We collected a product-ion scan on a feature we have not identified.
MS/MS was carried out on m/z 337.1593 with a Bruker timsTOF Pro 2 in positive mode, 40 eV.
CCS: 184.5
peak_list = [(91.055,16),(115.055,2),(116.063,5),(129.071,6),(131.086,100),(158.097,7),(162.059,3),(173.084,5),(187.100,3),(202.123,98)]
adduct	[M+H]+
precursor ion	C17H25N2O3S+
fragments	202.123 C13H16NO+; 187.100 C12H13NO+; 173.084 C11H11NO+; 158.097 C11H12N+; 131.086 C10H11+; 129.071 C10H9+; 116.063 C9H8+; 91.055 C7H7+
formula	C17H24N2O3S
rdbe	7
groups	amide; tertiary amine; benzene ring
name	N-[2-(1,1-dioxo-1lambda6-thiomorpholin-4-yl)ethyl]-1-(2-methylphenyl)cyclopropane-1-carboxamide
smiles	Cc1ccccc1C1(C(=O)NCCN2CCS(=O)(=O)CC2)CC1
